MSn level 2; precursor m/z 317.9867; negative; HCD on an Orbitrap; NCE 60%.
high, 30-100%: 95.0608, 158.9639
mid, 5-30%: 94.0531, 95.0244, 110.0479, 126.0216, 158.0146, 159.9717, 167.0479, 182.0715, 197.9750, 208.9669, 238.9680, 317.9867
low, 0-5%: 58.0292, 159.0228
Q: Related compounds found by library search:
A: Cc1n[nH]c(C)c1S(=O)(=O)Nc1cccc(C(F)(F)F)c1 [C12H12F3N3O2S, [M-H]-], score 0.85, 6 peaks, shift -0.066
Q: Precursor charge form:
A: [M-H]-
Q: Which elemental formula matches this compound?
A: C11H11Cl2N3O2S
Q: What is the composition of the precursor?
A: C11H10Cl2N3O2S-
Q: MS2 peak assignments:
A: 159.9717 C6H4Cl2N-, 158.9639 C6H3Cl2N-, 95.0608 C5H7N2-
Q: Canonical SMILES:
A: Cc1nn(C)cc1S(=O)(=O)Nc1ccc(Cl)c(Cl)c1
